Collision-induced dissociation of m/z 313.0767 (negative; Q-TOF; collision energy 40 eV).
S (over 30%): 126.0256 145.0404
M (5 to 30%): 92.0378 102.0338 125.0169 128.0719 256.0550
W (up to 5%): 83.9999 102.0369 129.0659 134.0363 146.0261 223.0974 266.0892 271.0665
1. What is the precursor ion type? [M-H]-
2. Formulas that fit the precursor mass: C15H14N4O2S (+0.7 ppm), C23H10N2 (-1.3 ppm), C17H15ClN2O2 (+5.6 ppm), C12H20F2O3S2 (+5.7 ppm), C7H10F4N8O2 (-7.3 ppm); 62 CHNOPSFCl formulas within 10 ppm
3. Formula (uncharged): C15H14N4O2S
4. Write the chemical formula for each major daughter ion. 145.0404 C8H5N2O-; 126.0256 C5H6N2S-; 125.0169 C5H5N2S-; 102.0338 C7H4N-
5. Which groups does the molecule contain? amide, benzene ring, thiazole
6. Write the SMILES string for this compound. Cc1nnc(-c2ccccc2C(=O)Nc2nc(C)c(C)s2)o1
